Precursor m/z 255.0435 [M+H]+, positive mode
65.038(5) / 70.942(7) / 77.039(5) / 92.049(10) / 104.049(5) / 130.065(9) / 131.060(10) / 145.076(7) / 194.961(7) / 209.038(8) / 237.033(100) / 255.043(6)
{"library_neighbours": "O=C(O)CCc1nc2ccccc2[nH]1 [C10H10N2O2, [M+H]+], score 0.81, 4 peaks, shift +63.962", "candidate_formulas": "C10H10N2O4S (+0.4 ppm), C10H16ClFS2 (-1.5 ppm), C9H12ClFO5 (+1.9 ppm), C8H12FO6P (+2.6 ppm), C10H8ClFN4O (-3.3 ppm); 16 CHNOPSFCl formulas within 5 ppm", "formula": "C10H10N2O4S", "smiles": "C(=O)(O)CCC1=NS(=O)(=O)c2ccccc2N1", "instrument": "Orbitrap ID-X, MSn scans merged into one pseudo-MS2", "collision_energy": "merged NCE 20/30/40/60"}
